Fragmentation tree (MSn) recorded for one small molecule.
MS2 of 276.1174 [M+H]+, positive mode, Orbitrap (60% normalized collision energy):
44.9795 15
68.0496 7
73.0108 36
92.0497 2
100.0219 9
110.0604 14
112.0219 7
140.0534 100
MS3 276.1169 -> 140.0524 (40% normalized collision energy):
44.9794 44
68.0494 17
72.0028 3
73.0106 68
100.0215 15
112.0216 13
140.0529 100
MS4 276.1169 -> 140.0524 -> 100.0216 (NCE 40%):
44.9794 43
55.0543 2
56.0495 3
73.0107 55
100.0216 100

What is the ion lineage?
C14H18N3OS+ -(C7H8N2O)-> C7H10NS+ -(C3H4)-> C4H6NS+
1. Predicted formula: C14H17N3OS
2. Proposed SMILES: Cc1cccc(C(=O)NC(C)(C)c2nc(C)cs2)n1
